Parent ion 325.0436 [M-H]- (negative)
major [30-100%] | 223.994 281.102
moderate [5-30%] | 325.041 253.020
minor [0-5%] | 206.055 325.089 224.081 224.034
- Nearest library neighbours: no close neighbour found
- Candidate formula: C12H14N4O3S2
- Which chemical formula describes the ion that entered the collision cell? C12H13N4O3S2-
- Structural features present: carbamate, thiophene, pyrimidine
- Structure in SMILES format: CCOC(=O)N1CCc2c(sc3[nH]c(=S)n(N)c(=O)c23)C1
- Which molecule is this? ethyl 3-amino-4-oxo-2-thioxo-1,3,4,5,6,8-hexahydropyrido[4',3':4,5]thieno[2,3-d]pyrimidine-7(2H)-carboxylate
- MS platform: Orbitrap ID-X
- Which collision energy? NCE 30%
